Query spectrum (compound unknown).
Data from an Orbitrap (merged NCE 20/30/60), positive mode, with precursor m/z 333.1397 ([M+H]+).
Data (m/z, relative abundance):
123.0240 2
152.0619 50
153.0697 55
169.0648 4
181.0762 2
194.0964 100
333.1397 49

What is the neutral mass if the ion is [M+H]+? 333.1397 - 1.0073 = 332.1324 Da.
Formula: C21H17FN2O, -0.2 ppm, RDBE 14 (one of 33 candidates at 5 ppm).
Explaining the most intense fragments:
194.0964 C14H12N+, loss of C7H6FNO
153.0697 C12H9+, loss of C9H9FN2O
152.0619 C12H8+, loss of C9H10FN2O
Compound: c1cc(F)cc(C(=O)NN=C(C)c2ccc(-c3ccccc3)cc2)c1; Formula: C21H17FN2O
Similar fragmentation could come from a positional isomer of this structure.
